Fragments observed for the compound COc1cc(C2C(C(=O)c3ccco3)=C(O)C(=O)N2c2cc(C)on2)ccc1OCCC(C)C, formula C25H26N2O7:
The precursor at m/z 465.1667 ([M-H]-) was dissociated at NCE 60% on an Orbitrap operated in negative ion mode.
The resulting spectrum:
strong (>30%): 199.039 227.033
medium (5-30%): 213.054 171.044 183.044 41.998 [CNO-] 82.029 [C4H4NO-] 198.031
